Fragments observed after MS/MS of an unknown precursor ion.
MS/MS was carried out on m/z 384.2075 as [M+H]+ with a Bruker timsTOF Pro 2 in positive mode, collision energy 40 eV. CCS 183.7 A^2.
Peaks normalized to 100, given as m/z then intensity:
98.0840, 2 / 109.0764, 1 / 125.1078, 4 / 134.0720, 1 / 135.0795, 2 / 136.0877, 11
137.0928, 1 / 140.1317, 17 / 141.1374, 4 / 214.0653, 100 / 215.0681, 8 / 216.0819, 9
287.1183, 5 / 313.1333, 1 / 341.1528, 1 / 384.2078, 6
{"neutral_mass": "383.1991", "fragments": "287.1183 C11H19N4O3S+; 140.1317 C8H16N2+; 136.0877 C7H10N3+; 125.1078 C7H13N2+", "formula": "C17H29N5O3S", "rdbe": "6", "groups": "amide; tertiary amine; sulfonamide; pyrazole", "smiles": "C1CN(S(C)(=O)=O)C(C(=O)N2CCCN(C(C)C)CC2)c2cnn(C)c21"}
